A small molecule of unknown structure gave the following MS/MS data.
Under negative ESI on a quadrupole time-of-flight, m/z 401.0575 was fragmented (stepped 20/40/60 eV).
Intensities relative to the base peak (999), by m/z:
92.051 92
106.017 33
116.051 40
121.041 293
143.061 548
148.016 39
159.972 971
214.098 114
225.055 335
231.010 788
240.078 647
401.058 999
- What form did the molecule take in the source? [M-H]-
- Identify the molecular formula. C19H16Cl2N4O2
- Which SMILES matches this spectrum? CN(CC(=O)Nc1ccc(Cl)c(Cl)c1)C(=O)c1cnn(-c2ccccc2)c1
